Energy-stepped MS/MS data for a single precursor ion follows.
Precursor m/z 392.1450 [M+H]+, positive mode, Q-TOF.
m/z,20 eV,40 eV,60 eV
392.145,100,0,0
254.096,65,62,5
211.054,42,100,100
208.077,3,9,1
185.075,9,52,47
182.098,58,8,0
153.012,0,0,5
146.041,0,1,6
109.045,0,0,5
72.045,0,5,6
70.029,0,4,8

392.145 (C19H23FN3O3S+) rules the low-energy spectrum, and 211.054 (C9H11N2O2S+) rules the high-energy one.
{"fragments": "211.054 C9H11N2O2S+, 185.075 C8H13N2OS+, 182.098 C10H13FNO+", "formula": "C19H22FN3O3S", "smiles": "C1CC(c2cnc(NC(=O)N3CCOCC3c3ccc(F)cc3)s2)CCO1"}
